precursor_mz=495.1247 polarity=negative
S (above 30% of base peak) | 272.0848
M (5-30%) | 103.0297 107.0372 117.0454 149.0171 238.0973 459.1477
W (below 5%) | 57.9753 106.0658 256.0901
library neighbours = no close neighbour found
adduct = [M+Cl]-
candidate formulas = C16H29F5O7S (-0.3 ppm), C13H21F5N10OS (+2.7 ppm), C25H24N4O3S (-3.5 ppm), C24H32Cl2F2S (-3.7 ppm), C16H26FN8O3PS (-3.7 ppm); 145 CHNOPSFCl formulas within 5 ppm
formula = C25H24N4O3S
precursor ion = C25H24ClN4O3S-
neutral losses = ClH (hydrogen chloride) to 459.1477
smiles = c1(N2C(=O)C(CC(=O)Nc3cccc(C)c3)N(Cc3ccncc3)C2=S)ccc(OC)cc1
instrument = Orbitrap ID-X, MSn scans merged into one pseudo-MS2
collision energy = merged NCE 15/20/40/60
